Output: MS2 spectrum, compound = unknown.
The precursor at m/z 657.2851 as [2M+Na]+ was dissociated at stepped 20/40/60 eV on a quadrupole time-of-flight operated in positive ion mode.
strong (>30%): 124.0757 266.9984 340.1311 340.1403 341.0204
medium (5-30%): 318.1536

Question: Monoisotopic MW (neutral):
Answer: 317.1488
Question: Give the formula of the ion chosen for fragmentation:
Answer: C30H38N10NaO6+
Question: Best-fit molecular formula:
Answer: C15H19N5O3
Question: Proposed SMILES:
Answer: Cn1nnc2c(C(=O)N3CCOCC3C3CCCO3)ccnc21
